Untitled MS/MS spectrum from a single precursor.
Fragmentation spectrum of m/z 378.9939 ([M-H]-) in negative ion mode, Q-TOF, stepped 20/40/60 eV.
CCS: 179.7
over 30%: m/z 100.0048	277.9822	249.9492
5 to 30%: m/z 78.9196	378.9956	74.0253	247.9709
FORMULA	C15H13BrN2O5
SMILES	C(NC(=O)c1c[nH]cc1-c1cc(Br)c2c(c1)OCCO2)C(=O)O
